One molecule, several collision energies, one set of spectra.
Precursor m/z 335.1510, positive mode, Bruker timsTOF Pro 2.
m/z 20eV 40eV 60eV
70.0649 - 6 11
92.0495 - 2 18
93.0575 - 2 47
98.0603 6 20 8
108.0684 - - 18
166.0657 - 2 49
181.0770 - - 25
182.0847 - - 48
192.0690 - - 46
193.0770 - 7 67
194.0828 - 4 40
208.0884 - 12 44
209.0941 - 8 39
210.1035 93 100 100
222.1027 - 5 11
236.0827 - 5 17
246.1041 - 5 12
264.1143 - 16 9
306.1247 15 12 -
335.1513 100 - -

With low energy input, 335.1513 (C19H19N4O2+) is the prominent product ion; with high energy input, 210.1035 (C13H12N3+) is.
Which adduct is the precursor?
[M+H]+
Which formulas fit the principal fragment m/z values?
306.1247 C18H16N3O2+, 264.1143 C16H14N3O+, 246.1041 C16H12N3+, 236.0827 C14H10N3O+, 222.1027 C14H12N3+, 210.1035 C13H12N3+, 208.0884 C13H10N3+, 194.0828 C13H10N2+
Based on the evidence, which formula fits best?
C19H18N4O2
Give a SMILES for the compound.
O=C1CCC(C(=O)Nc2ccc(-n3ncc4ccccc43)cc2)CN1
